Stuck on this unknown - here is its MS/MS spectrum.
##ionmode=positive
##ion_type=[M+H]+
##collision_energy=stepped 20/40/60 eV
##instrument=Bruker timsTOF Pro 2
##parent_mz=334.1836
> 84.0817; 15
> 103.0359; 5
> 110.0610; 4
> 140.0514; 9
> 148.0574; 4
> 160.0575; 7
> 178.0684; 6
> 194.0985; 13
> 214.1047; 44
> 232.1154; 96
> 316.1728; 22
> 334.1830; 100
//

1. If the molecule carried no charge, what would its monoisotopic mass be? 333.1752
2. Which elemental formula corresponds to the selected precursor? C16H26F2NO4+
3. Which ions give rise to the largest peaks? 316.1728 C16H24F2NO3+, 232.1154 C11H16F2NO2+, 214.1047 C11H14F2NO+, 194.0985 C8H14F2NO2+, 84.0817 C5H10N+
4. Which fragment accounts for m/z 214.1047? C11H14F2NO+
5. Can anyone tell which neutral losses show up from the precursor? H2O (water) to 316.1728
6. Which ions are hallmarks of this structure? 84.0817 = tetrahydropyridinium (piperidine type)
7. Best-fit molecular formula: C16H25F2NO4
8. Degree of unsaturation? 4
9. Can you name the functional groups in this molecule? amide, alcohol, piperidine
10. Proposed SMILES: O=C(N1CCC(OCC2CCOC2)CC1)C(F)(F)C1(O)CCC1
